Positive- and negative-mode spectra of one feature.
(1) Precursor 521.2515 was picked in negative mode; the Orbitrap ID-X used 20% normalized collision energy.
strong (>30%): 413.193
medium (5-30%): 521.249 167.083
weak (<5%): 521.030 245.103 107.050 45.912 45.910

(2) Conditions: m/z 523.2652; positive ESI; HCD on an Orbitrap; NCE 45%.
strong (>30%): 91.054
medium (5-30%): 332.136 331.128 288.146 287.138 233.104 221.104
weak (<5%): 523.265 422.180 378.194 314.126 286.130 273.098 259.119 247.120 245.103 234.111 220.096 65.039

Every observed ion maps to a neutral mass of 522.2588 from 521.2515 as [M-H]-; 522.2579 from 523.2652 as [M+H]+.
Formula	C27H34N6O5
Fragments	from the [M+H]+ precursor, 332.136 C15H18N5O4+, 288.146 C14H18N5O2+, 287.138 C16H19N2O3+, 233.104 C11H13N4O2+, 91.054 C7H7+
Smiles	COc1cc2nc(N3CCN(C(=O)OCc4ccccc4)C(C(=O)NC(C)(C)C)C3)nc(N)c2cc1OC
